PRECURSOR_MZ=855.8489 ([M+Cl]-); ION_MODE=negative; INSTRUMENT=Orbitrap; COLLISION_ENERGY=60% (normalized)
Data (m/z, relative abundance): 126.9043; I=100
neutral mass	820.8803
formula	C19H26I3N3O9
class	Benzenoids > Benzene and substituted derivatives > Anilides
groups	amide; alcohol; benzene ring
name	iohexol
smiles	OC(CO)CNC(=O)c1c(I)c(C(=O)NCC(O)CO)c(I)c(N(CC(O)CO)C(C)=O)c1I
